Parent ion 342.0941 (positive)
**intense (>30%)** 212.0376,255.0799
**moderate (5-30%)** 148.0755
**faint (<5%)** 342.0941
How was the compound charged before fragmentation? [M+H]+
Which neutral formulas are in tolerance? C14H19N3O3S2 (+0.1 ppm), C14H11N7O4 (-1.3 ppm), C14H14ClF2N5O (+3.9 ppm), C11H17F6NO2S (-4.7 ppm), C12H24NO4PS2 (-4.7 ppm); 42 CHNOPSFCl formulas within 5 ppm
Molecular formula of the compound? C14H19N3O3S2
Identify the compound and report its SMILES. S(CC)C1=NCCN1C(=O)c1ccc(S(=O)(=O)N(C)C)cc1
Which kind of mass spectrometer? Orbitrap ID-X
Which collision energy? NCE 30%
